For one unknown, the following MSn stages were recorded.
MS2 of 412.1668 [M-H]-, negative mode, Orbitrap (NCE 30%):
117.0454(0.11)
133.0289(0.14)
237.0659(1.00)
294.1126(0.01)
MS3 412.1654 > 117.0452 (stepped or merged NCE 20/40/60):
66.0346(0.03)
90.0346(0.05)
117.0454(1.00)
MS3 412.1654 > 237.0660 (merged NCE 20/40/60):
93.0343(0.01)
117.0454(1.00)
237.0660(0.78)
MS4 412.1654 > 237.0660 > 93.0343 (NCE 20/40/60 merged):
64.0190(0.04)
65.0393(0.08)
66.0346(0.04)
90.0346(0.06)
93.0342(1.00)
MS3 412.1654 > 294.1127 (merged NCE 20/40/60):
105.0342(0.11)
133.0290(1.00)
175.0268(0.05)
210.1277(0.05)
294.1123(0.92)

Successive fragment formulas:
C25H22N3O3- -(C18H17NO3)-> C7H5N2-
C25H22N3O3- -(C11H13NO)-> C14H9N2O2- -(C8H4N2O)-> C6H5O-
C25H22N3O3- -(C7H6N2)-> C18H16NO3-
{"formula": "C25H23N3O3", "smiles": "CCc1cccc(C)c1NC(=O)COc1ccccc1C(=O)Nc1ccc(C#N)cc1"}
